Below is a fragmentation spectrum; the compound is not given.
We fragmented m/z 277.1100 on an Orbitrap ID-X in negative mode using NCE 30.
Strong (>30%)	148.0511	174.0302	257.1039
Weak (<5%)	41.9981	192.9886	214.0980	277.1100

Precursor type [M-H]-; M(neutral) = 277.1100 + 1.0073 = 278.1173 Da.
Taking C13H15FN4O2 from the 11 candidates at 5 ppm (-2.3 ppm error, RDBE 8).
How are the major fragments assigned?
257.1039 C13H13N4O2-, loss of hydrogen fluoride (FH)
174.0302 C8H4N3O2-, loss of C5H10FN
148.0511 C7H6N3O-, loss of C6H8FNO
41.9981 CNO-, loss of C12H14FN3O; cyanate
Which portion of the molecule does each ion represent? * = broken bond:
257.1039 *C1CCCN(C(=O)Nc2cnc3c(c2)CNC3=O)C1
174.0302 *C(=O)Nc1cnc2c(c1)CNC2=O
148.0511 *Nc1cnc2c(c1)CNC2=O
Spectrum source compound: O=C1NCc2cc(NC(=O)N3CCCC(F)C3)cnc21, C13H15FN4O2.
